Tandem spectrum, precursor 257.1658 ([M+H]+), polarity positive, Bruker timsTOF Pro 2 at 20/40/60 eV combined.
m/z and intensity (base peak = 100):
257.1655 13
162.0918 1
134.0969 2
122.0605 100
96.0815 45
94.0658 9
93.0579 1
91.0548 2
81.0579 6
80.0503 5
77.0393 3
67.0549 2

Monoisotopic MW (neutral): 256.1576. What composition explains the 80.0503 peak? C5H6N+. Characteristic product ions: 77.0393 = phenyl. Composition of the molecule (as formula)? C16H20N2O. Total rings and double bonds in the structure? 8. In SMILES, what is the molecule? CCc1cc(NC(=O)c2ccc(C)n2C)ccc1C.
